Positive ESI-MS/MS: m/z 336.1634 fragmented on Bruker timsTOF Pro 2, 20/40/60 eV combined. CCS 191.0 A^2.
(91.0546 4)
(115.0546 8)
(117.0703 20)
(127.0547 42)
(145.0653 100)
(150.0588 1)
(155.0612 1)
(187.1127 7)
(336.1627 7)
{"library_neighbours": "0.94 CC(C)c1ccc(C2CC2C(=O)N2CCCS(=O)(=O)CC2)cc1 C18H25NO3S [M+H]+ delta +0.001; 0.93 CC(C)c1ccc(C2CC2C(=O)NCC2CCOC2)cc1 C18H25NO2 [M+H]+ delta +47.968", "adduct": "[M+H]+", "formula": "C18H25NO3S", "diagnostic_ions": "91.0546 = benzyl/tropylium", "groups": "amide, sulfone, benzene ring", "smiles": "CC(C)c1ccc(C2CC2C(=O)NCC2CCS(=O)(=O)C2)cc1"}
